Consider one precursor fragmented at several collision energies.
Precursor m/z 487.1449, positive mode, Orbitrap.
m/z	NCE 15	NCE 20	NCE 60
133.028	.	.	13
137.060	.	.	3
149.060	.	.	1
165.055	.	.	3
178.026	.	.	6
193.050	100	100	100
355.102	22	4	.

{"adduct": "[M+H]+", "fragments": "355.102 C16H19O9+, 193.050 C10H9O4+, 133.028 C8H5O2+", "formula": "C21H26O13", "name": "Fabiatrin", "smiles": "COc1cc2ccc(=O)oc2cc1OC1OC(COC2OCC(O)C(O)C2O)C(O)C(O)C1O"}
